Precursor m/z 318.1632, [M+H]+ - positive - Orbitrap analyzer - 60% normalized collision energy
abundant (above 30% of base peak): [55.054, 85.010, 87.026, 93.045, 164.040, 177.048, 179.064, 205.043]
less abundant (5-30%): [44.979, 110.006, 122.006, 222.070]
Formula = C17H23N3OS
Groups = amide, thiazole
Smiles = CCc1nc(-n2cccc2)sc1C(=O)NC1CCC(C)CC1
Name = 4-ETHYL-N-(4-METHYLCYCLOHEXYL)-2-(1H-PYRROL-1-YL)-1,3-THIAZOLE-5-CARBOXAMIDE
